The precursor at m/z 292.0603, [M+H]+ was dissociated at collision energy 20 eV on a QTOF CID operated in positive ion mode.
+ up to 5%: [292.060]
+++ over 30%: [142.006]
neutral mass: 291.0523
candidate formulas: C12H10ClN5O2 (+2.5 ppm), C7H18NO7PS (-3.9 ppm), C10H14FN3O2S2 (+6.4 ppm), C8H16F2NO4PS (+8.4 ppm), C9H20Cl2NO3P (-9.5 ppm); 52 CHNOPSFCl formulas within 10 ppm
formula: C12H10ClN5O2
fragments: 142.006 C6H5ClNO+
smiles: Cn1cc(Cl)cc1C(=O)Nc1nnc(-c2ccco2)[nH]1
name: 4-chloro-N-[5-(furan-2-yl)-4H-1,2,4-triazol-3-yl]-1-methyl-1H-pyrrole-2-carboxamide
